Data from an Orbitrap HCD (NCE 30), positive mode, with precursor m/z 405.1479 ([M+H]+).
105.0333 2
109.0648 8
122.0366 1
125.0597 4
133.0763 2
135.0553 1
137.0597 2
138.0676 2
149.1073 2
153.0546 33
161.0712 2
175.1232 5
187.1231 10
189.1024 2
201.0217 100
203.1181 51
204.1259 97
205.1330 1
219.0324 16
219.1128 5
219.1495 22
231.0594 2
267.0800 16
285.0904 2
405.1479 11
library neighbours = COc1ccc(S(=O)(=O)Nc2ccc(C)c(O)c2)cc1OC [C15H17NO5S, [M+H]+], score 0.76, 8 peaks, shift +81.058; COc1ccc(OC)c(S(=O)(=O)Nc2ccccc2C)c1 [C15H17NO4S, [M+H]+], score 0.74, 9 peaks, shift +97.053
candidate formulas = C20H24N2O5S (+0.1 ppm), C16H28F3O4PS (+2.0 ppm), C13H21FN8O4S (+3.9 ppm), C10H25FN8O4S2 (-4.4 ppm), C15H25ClF4N4S (-4.5 ppm); 82 CHNOPSFCl formulas within 5 ppm
formula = C20H24N2O5S
smiles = COc1ccc(S(=O)(=O)Nc2ccc(C)c(N3CCCCC3=O)c2)c(OC)c1
